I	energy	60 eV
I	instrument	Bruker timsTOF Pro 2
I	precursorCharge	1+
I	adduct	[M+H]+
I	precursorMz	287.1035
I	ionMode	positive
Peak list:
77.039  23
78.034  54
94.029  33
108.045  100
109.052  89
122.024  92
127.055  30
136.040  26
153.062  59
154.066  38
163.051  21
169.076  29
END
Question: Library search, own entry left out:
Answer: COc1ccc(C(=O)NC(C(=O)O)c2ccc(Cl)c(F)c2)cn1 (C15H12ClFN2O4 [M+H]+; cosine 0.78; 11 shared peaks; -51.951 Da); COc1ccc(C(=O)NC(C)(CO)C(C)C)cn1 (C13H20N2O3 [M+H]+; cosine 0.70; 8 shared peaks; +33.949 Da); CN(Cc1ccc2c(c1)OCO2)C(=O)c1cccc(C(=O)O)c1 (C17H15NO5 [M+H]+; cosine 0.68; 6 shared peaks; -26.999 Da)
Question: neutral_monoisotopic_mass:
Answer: 286.0954
Question: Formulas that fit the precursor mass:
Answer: C8H14N8O2S (+0.6 ppm), C15H14N2O4 (+3.0 ppm), C9H15N6O3P (+6.6 ppm); 39 CHNOPSFCl formulas within 10 ppm
Question: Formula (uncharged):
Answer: C15H14N2O4
Question: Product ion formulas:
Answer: 163.051 C8H7N2O2+; 136.040 C7H6NO2+; 122.024 C6H4NO2+; 109.052 C6H7NO+; 108.045 C6H6NO+; 94.029 C5H4NO+; 78.034 C5H4N+; 77.039 C6H5+
Question: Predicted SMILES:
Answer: COc1ccc(C(=O)NC(C(=O)O)c2ccccc2)cn1
